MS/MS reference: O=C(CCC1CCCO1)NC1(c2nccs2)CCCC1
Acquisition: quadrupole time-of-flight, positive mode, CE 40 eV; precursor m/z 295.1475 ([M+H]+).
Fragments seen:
Ion m/z|height
154.050|4.8
152.054|100.0
127.076|27.0
124.022|4.7
109.066|4.1
86.006|17.5
85.029|24.2
81.070|11.0
CCS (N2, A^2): 164.5
